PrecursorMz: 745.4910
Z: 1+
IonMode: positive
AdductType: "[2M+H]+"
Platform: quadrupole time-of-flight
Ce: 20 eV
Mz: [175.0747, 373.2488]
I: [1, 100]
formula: C22H32N2O3
fragments: 373.2488 C22H33N2O3+
smiles: CC1CN(C(=O)C(C)(C)C)CC(C)N1C(=O)c1cccc2c1OCC2(C)C
name: 1-[4-(3,3-dimethyl-2,3-dihydro-1-benzofuran-7-carbonyl)-3,5-dimethylpiperazin-1-yl]-2,2-dimethylpropan-1-one
